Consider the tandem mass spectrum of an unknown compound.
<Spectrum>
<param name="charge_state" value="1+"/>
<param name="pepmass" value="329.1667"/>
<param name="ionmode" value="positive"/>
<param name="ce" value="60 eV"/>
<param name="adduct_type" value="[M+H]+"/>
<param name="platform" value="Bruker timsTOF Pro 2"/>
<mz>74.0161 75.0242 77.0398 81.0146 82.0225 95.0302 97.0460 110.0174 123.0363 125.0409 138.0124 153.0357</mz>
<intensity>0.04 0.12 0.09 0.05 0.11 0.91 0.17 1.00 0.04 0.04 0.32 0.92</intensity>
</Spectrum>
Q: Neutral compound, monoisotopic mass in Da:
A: 328.1587
Q: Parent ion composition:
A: C19H22FN2O2+
Q: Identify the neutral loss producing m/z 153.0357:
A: C11H16N2
Q: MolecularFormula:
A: C19H21FN2O2
Q: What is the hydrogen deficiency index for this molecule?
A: 10
Q: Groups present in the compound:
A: amide; methoxy; primary amine; benzene ring; pyrrolidine; aryl fluoride
Q: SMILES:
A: COc1ccc(F)cc1C(=O)N1CC(CN)C(c2ccccc2)C1
